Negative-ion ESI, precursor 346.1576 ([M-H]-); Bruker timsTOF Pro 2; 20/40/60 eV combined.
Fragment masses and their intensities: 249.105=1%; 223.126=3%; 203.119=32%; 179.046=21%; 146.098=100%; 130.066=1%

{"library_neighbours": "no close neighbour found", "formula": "C18H22FN3O3", "fragments": "203.119 C12H15N2O-, 179.046 C8H7N2O3-, 146.098 C10H12N-", "groups": "amide, urea, benzene ring, furan, aryl fluoride", "smiles": "c1ccc(F)c(C(C)(C)CNC(=O)CNC(=O)NCc2ccco2)c1"}
